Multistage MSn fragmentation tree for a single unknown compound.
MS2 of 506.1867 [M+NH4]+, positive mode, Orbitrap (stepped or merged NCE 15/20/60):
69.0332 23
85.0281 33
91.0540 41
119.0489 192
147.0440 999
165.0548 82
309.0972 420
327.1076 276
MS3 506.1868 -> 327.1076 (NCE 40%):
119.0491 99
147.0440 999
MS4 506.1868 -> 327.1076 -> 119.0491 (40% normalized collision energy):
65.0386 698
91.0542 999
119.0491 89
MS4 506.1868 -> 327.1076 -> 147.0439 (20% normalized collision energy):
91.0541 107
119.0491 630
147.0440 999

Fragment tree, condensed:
C21H32NO13+ -(C6H13NO5)-> C15H19O8+ -(C7H12O7)-> C8H7O+
C21H32NO13+ -(C6H13NO5)-> C15H19O8+ -(C6H12O6)-> C9H7O2+
Assigned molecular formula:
C21H28O13
What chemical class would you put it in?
Hydroxycinnamic acids and derivatives
Resolved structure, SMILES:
O=C(C=Cc1ccc(O)cc1)OCC1OC(OC2(CO)OC(CO)C(O)C2O)C(O)C(O)C1O
Which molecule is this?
alpha-D-Glucopyranoside, beta-L-fructofuranosyl 6-O-[(2E)-3-(4-hydroxyphenyl)-1-oxo-2-propen-1-yl]-
